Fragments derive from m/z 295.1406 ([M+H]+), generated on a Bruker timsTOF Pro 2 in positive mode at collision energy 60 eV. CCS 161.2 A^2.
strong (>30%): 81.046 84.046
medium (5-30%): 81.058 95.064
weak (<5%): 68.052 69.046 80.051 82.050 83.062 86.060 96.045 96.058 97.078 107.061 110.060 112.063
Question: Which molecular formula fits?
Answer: C13H18N4O4
Question: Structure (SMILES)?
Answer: CCc1noc(COC2CN(C(=O)C3CCC(=O)N3)C2)n1
